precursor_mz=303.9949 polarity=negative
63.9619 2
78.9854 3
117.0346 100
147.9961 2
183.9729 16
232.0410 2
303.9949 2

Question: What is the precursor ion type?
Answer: [M-H]-
Question: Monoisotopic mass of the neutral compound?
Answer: 305.0010
Question: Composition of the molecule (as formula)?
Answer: C15H9Cl2NO2
Question: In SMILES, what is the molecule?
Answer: O=c1cc(Nc2cc(Cl)cc(Cl)c2)c2ccccc2o1
Question: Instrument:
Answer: Orbitrap ID-X
Question: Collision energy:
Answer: NCE 60
